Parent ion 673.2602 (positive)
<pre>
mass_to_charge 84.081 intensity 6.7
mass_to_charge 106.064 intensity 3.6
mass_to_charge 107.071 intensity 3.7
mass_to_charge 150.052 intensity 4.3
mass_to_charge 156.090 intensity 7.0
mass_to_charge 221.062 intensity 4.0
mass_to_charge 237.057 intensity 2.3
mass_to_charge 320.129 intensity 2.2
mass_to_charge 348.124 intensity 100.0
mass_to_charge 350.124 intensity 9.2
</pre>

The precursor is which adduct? [2M+Na]+
Monoisotopic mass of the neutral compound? 325.1348
Based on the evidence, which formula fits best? C16H23NO4S
For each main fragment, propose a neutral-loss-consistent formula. 348.124 C16H23NNaO4S+, 221.062 C12H13O2S+, 150.052 C6H9NNaO2+, 106.064 C5H9NNa+, 84.081 C5H10N+
Known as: 1-(2,3,5,6-tetramethylbenzenesulfonyl)piperidine-2-carboxylic acid
Annotation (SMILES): Cc1cc(C)c(C)c(S(=O)(=O)N2CCCCC2C(=O)O)c1C
Which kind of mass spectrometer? Bruker timsTOF Pro 2
Which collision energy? 60 eV
CCS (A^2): 257.1
